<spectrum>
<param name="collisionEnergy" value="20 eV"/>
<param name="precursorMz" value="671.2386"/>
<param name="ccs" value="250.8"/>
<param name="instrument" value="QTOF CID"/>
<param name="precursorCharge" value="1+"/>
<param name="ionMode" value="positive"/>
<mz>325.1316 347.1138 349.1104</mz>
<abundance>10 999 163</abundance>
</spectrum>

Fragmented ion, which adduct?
[2M+Na]+
Deduce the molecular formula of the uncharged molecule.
C16H21ClN2O3
